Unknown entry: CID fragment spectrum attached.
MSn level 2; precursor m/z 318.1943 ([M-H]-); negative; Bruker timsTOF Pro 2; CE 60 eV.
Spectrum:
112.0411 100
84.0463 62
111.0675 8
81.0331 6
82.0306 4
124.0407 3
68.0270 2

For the [M-H]- case the neutral comes to 318.1943 + 1.0073 = 319.2016 Da.
Against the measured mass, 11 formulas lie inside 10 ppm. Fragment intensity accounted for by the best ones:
C13H26FN5O3 -1.2 ppm, 100%
C16H25N5O2 +2.4 ppm, 100%
C14H30N3O3P -2.8 ppm, 100%
On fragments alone C16H25N5O2 and C13H26FN5O3 are a draw. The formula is C16H25N5O2 (+2.4 ppm, RDBE 7).
Annotated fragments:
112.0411 C5H6NO2-, loss of C11H18N4
111.0675 C4H7N4-, loss of C12H17NO2
84.0463 C4H6NO-, loss of C12H18N4O
82.0306 C4H4NO-, loss of C12H20N4O
81.0331 C5H5O-, loss of C11H19N5O
The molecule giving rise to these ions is CC1CCC(N2CC(C(=O)N(C)Cc3nnc[nH]3)CC2=O)CC1 (C16H25N5O2).
Stereo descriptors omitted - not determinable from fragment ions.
